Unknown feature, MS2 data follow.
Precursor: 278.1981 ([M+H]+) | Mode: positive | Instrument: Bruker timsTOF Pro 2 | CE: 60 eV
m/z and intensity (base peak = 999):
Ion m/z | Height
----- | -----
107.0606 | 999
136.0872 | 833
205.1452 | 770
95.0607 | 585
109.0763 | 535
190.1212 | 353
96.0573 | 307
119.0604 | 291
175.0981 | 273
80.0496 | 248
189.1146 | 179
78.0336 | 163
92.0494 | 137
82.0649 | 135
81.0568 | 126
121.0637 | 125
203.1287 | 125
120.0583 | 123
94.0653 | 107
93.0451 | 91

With [M+H]+ as the ion type, we get M = 278.1981 - 1.0073 = 277.1908.
Filtering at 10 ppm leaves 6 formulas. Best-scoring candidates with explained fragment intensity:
C14H23N5O +2.0 ppm, 84%
C11H24FN5O2 -2.1 ppm, 11%
C12H28N3O2P -3.9 ppm, 7%
C13H27NO5 +6.9 ppm, 2%
In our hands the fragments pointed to C14H23N5O: +2.0 ppm, RDBE 6.
Peak-by-peak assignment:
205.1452 C11H17N4+, loss of C3H7NO
189.1146 C10H13N4+, loss of C4H11NO
175.0981 C9H11N4+, loss of C5H13NO
136.0872 C7H10N3+, loss of C7H14N2O
119.0604 C7H7N2+, loss of C7H17N3O
109.0763 C6H9N2+, loss of C8H15N3O
107.0606 C6H7N2+, loss of C8H17N3O
95.0607 C5H7N2+, loss of C9H17N3O
80.0496 C5H6N+, loss of C9H18N4O
Cleaved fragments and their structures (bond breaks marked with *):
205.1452 *C1CCCN1c1nc(C)cc(N(C)C)n1
175.0981 *CCN(*)c1nc(C)cc(N(C)C)n1
136.0872 *c1nc(C)cc(N(C)C)n1
95.0607 *c1cc(C)nc(*)n1
Best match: Cc1cc(N(C)C)nc(N2CCCC2C(=O)N(C)C)n1 [C14H23N5O]
